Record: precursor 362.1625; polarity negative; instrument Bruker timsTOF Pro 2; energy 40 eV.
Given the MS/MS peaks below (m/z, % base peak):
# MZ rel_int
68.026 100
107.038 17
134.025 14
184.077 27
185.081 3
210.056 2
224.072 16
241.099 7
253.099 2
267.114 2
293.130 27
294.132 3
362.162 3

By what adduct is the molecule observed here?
[M-H]-
Neutral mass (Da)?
363.1695
Looking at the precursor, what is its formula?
C20H20N5O2-
What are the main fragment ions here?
293.130 C18H17N2O2-; 184.077 C12H10NO-; 68.026 C2H2N3-
Give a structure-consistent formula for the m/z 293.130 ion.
C18H17N2O2-
Assign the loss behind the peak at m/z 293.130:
C2H3N3
Write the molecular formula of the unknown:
C20H21N5O2
Degree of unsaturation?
13
Which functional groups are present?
amide; tertiary amine; benzene ring; pyrrolidine
Can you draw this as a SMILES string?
C1(n2cncn2)CCN(CC(=O)Nc2ccc(Oc3ccccc3)cc2)C1
